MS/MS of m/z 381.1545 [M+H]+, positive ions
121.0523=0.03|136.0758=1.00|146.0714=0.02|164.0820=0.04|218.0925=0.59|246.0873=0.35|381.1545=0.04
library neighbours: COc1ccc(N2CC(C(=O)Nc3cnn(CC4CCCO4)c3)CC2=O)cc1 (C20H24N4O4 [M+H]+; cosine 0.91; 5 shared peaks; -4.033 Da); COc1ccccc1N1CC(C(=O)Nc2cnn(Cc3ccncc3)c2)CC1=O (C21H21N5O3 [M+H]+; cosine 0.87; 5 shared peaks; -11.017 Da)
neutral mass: 380.1485
formula: C20H20N4O4
smiles: C1CC(=O)Nc2ccncc2N1C(=O)C1CC(=O)N(c2ccccc2OC)C1
instrument: Orbitrap ID-X
collision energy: 30% (normalized)
